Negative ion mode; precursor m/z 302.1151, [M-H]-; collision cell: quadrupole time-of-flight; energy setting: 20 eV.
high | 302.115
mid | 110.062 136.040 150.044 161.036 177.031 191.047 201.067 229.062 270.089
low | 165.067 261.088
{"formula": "C15H17N3O4", "smiles": "c1c(C(N)=O)ccc(OC)c1NC(=O)Cc1c(C)noc1C"}
